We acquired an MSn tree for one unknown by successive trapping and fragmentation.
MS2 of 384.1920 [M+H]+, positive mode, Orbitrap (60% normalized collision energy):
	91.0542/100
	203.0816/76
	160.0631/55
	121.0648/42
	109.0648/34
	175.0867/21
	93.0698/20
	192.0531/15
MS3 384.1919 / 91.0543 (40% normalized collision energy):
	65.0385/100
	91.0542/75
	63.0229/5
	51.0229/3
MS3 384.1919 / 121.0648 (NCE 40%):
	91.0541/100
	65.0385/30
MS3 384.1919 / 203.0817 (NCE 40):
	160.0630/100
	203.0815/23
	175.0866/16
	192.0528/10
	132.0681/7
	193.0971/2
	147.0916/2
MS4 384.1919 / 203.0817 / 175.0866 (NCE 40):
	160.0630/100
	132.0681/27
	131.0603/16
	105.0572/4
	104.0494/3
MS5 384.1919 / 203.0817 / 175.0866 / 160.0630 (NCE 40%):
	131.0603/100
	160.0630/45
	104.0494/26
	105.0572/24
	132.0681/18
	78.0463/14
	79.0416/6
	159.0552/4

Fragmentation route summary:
C21H26N3O4+, minus C14H19N3O4 gives C7H7+
C21H26N3O4+, minus C13H17N3O3 gives C8H9O+
C21H26N3O4+, minus C10H15NO2 gives C11H11N2O2+, minus CO gives C10H11N2O+, minus CH3 gives C9H8N2O+
{"formula": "C21H25N3O4", "smiles": "c1ccc(CN(CCO)C(=O)c2ccc3c(c2)NC(=O)C(C)N3C)c(OC)c1"}
